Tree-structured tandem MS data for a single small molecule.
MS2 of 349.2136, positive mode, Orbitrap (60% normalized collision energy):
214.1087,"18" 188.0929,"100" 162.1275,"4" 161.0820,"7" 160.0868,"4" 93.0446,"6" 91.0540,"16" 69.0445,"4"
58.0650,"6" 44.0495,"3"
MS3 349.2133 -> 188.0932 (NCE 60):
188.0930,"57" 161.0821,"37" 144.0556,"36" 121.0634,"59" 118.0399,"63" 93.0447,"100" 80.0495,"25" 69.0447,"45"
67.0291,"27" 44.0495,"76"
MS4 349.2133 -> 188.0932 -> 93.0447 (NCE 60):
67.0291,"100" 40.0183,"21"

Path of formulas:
C20H25N6+ -(C11H15N)-> C9H10N5+
1. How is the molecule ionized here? [M+H]+
2. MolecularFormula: C20H24N6
3. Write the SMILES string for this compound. c1ccc(CCCN2CCN(c3cc(-n4cccn4)ncn3)CC2)cc1
4. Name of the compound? 4-[4-(3-phenylpropyl)piperazin-1-yl]-6-(1H-pyrazol-1-yl)pyrimidine
